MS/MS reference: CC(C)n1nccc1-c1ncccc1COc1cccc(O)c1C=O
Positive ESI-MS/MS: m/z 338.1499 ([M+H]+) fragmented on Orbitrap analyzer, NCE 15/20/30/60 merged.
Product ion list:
-----
mass=95.049, height=2.5 C6H7O+
mass=103.054, height=14.8
mass=104.049, height=2.0
mass=128.049, height=3.0
mass=130.065, height=53.2
mass=131.060, height=20.0
mass=146.060, height=2.1
mass=158.071, height=100.0 C9H8N3+
mass=159.055, height=2.6 C9H7N2O+
mass=186.102, height=4.3 C11H12N3+
mass=200.118, height=32.7 C12H14N3+
mass=338.149, height=12.4 C19H20N3O3+
-----
